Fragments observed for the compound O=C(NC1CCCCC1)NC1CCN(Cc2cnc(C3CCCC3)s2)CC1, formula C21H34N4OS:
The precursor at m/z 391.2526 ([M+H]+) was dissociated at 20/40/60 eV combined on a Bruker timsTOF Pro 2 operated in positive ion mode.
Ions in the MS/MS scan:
m/z = 166.070,292.149,391.253,98.007,266.169,124.023
rel_int = 100,90,89,41,12,8
CCS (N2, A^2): 204.8
